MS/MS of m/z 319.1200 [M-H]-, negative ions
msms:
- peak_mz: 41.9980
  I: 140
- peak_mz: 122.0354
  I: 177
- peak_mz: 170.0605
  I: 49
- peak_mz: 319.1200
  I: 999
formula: C18H16N4O2
fragments: 170.0605 C11H8NO-, 122.0354 C5H4N3O-, 41.9980 CNO-
smiles: O=C(NCCNC(=O)c1cnccn1)c1ccc2ccccc2c1
instrument: Orbitrap ID-X
collision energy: NCE 20%
